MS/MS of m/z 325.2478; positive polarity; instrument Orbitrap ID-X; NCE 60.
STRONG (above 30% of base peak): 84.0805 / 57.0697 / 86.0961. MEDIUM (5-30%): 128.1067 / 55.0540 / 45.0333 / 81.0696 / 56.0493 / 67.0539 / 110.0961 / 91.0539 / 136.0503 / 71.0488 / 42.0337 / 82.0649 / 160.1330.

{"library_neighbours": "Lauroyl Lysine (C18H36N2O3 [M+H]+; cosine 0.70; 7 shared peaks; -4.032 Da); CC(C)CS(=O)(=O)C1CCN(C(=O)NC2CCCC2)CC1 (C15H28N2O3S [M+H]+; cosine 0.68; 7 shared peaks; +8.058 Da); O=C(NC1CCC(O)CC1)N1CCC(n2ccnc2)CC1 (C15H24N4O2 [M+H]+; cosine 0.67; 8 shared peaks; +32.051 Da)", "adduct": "[M+H]+", "formula": "C18H32N2O3", "precursor_ion": "C18H33N2O3+", "fragments": "128.1067 C7H14NO+, 86.0961 C5H12N+, 84.0805 C5H10N+, 81.0696 C6H9+, 57.0697 C4H9+, 56.0493 C3H6N+, 55.0540 C4H7+, 45.0333 C2H5O+", "diagnostic_ions": "57.0697 = butyl cation", "smiles": "C1C(COC)OC(C)(C)CN1C(=O)NCC1(C2CCC2)CCC1"}
